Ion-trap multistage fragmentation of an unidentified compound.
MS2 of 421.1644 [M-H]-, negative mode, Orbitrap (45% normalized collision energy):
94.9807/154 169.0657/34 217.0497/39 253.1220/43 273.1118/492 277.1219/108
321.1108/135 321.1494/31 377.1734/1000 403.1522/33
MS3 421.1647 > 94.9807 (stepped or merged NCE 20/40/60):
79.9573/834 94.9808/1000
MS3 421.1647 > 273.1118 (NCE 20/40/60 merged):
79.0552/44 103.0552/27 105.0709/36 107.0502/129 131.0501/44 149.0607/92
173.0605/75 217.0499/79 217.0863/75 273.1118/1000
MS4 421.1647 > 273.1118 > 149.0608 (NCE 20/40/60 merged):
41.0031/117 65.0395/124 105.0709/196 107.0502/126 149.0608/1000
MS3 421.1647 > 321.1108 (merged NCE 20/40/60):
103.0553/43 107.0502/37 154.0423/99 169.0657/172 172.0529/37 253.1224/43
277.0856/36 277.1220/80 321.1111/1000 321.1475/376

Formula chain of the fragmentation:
C25H25O6- -(C9H8O2)-> C16H17O4- -(C7H8O2)-> C9H9O2-
C25H25O6- -(C5H8O2)-> C20H17O4-
{"formula": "C25H26O6", "class": "Organoheterocyclic compounds > Benzopyrans > 1-benzopyrans", "smiles": "CC1Oc2c(c(O)c3c(c2C(CC(=O)O)c2ccccc2)OC(C)(C)C=C3)C(=O)C1C", "name": "3-[(7S,8S)-5-hydroxy-2,2,7,8-tetramethyl-6-oxo-7,8-dihydropyrano[3,2-g]chromen-10-yl]-3-phenylpropanoic acid"}
